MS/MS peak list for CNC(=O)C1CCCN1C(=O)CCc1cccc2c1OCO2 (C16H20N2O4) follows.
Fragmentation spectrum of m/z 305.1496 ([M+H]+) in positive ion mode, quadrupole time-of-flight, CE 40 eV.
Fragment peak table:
strong (>30%): 70.066 [C4H8N+] 135.045 [C8H7O2+] 149.060 [C9H9O2+]
medium (5-30%): 91.055 [C7H7+] 119.050 [C8H7O+] 129.103 [C6H13N2O+]
weak (<5%): 177.057 [C10H9O3+]
